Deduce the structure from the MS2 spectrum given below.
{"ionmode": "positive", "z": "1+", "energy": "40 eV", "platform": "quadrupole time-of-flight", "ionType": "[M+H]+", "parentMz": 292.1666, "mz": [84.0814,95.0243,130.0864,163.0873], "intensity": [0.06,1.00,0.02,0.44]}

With [M+H]+ as the ion type, we get M = 292.1666 - 1.0073 = 291.1593.
Accurate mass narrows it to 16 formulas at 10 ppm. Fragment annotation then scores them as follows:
C8H21N9OS +1.2 ppm, 100%
C13H26NO4P -2.1 ppm, 100%
C15H21N3O3 +3.5 ppm, 100%
Candidate C15H21N3O3 preferred (+3.5 ppm, RDBE 7); candidates such as C8H21N9OS achieve the same coverage only with more heteroatom kinds.
Fragment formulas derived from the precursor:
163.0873 C9H11N2O+, loss of C6H11NO2
95.0243 C4H3N2O+, loss of C11H19NO2
84.0814 C5H10N+, loss of C10H12N2O3
Fragment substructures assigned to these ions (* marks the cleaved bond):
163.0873 *C(=O)c1ccn(C2CCCC2)n1
95.0243 *C(=O)c1ccn(*)n1
84.0814 *N1CCC(*)(C)C1
Spectrum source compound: CC1(C(=O)O)CCN(C(=O)c2ccn(C3CCCC3)n2)C1, C15H21N3O3.
